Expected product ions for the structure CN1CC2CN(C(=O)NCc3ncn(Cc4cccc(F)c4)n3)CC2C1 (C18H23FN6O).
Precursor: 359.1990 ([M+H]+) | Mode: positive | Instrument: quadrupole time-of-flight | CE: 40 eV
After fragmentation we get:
mz=127.1239 int=100 <C7H15N2+>
mz=109.0458 int=20 <C7H6F+>
mz=125.1082 int=18 <C7H13N2+>
mz=247.0997 int=14 <C12H12FN4O+>
mz=359.1998 int=9 <C18H24FN6O+>
mz=190.0785 int=8 <C10H9FN3+>
mz=153.1032 int=6 <C8H13N2O+>
mz=233.0844 int=4 <C11H10FN4O+>
mz=94.0658 int=2
mz=84.0817 int=2 <C5H10N+>
Ion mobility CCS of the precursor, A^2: 182.6
